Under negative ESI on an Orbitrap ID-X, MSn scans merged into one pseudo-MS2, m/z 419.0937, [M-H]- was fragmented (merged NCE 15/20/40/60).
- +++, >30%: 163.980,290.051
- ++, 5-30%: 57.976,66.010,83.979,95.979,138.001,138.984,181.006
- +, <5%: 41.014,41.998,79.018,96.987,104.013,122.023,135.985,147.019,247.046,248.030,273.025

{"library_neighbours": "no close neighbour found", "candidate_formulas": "C21H22Cl2N2O3 (+0.5 ppm), C17H17FN6O4S (-1.5 ppm), C22H17ClF4N2 (-1.6 ppm), C12H17F5N6O3S (+1.6 ppm), C18H18FN4O5P (+2.6 ppm); 125 CHNOPSFCl formulas within 5 ppm", "formula": "C17H17FN6O4S", "smiles": "CC(=O)NC(CSc1nc2c(=O)[nH]c(N)nc2n1Cc1ccc(F)cc1)C(=O)O"}
